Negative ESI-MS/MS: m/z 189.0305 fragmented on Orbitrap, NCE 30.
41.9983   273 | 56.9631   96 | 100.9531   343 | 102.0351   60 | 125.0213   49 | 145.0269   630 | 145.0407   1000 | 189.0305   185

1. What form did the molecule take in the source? [M-H]-
2. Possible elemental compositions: C9H6N2O3 (-0.3 ppm), C7H8F2N2S (+0.8 ppm), C6H10ClF3O (+2.9 ppm), C5H10F3O2P (+3.8 ppm)
3. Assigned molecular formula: C9H6N2O3
4. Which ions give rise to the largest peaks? 145.0407 C8H5N2O-
5. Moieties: carboxylic acid; benzene ring
6. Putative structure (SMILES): O=C(O)c1ccc(-c2ncno2)cc1
